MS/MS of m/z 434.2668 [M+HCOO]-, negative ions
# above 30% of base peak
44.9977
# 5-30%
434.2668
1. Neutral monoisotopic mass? 389.2678
2. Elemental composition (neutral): C22H35N3O3
3. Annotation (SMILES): c1cccc(C(O)CN2CCC(CNC(=O)NCC3CCOC(C)C3)CC2)c1
4. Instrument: Orbitrap ID-X
5. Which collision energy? NCE 15%
